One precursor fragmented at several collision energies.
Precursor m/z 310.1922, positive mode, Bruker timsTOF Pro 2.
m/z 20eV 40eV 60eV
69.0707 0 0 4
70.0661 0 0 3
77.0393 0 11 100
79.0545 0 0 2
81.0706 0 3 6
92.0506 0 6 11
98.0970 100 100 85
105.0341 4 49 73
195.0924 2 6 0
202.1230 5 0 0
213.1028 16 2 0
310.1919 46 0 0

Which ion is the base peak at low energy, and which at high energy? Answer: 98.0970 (C6H12N+) and 77.0393 (C6H5+), respectively.
Question: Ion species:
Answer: [M+H]+
Question: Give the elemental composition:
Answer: C19H23N3O
Question: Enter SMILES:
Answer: O=C(c1ccccc1)N(Cc1ccccn1)C1CCCNCC1
Question: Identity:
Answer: N-(azepan-4-yl)-N-[(pyridin-2-yl)methyl]benzamide
